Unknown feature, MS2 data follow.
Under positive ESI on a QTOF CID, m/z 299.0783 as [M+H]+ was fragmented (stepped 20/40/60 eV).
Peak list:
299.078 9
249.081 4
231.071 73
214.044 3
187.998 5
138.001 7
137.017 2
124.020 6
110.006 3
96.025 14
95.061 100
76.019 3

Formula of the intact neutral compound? C12H12F2N4OS. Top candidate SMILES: O=C(NCCc1ncc[nH]1)c1cccnc1SC(F)F. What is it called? 2-[(difluoromethyl)sulfanyl]-N-[2-(1H-imidazol-2-yl)ethyl]pyridine-3-carboxamide.
